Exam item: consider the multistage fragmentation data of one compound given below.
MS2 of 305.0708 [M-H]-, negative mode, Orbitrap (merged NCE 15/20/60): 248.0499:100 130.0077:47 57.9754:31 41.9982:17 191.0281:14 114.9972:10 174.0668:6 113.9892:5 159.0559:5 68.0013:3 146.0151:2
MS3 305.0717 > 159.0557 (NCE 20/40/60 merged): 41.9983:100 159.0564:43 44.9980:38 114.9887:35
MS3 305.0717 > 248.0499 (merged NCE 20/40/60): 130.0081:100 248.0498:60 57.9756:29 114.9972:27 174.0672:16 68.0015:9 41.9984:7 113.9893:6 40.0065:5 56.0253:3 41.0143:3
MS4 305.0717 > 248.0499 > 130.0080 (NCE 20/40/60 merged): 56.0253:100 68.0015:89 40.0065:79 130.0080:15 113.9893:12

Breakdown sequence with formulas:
C13H13N4O3S- -(C2H3NO)-> C11H10N3O2S- -(C8H6O)-> C3H4N3OS-
Formula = C13H14N4O3S
Smiles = CNC(=O)NC(=O)CSc1nnc(Cc2ccccc2)o1
